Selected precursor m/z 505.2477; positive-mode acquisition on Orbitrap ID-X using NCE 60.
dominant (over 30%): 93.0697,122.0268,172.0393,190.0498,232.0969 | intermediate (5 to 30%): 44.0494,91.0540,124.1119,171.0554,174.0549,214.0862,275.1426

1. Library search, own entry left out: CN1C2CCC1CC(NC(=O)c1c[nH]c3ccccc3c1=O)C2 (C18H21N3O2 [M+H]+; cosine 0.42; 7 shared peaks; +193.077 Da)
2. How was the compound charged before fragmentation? [M+H]+
3. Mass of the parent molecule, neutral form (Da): 504.2406
4. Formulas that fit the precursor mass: C25H36N4O5S (-0.4 ppm), C26H29FN8O2 (+1.3 ppm), C27H37ClN2O5 (+2.6 ppm); 123 CHNOPSFCl formulas within 5 ppm
5. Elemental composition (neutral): C25H36N4O5S
6. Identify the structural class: Quinolines and derivatives
7. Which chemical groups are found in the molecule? amide; alcohol; tertiary amine; sulfonamide; benzene ring; pyridine; piperidine
8. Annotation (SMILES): CC(C)n1c(=O)c(C(=O)NC2CC3CCC(C2)N3CC(O)CN(C)S(C)(=O)=O)cc2ccccc21
9. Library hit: Velusetrag
